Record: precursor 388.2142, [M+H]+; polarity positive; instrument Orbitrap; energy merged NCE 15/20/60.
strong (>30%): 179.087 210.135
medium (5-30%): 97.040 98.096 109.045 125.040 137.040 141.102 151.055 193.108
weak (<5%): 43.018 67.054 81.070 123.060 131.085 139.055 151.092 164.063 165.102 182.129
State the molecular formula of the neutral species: C20H26FN5O2. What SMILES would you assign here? CC1(C)CC(NC(=O)N2CCC(Cn3ccnn3)CC2)c2ccc(F)cc2O1.
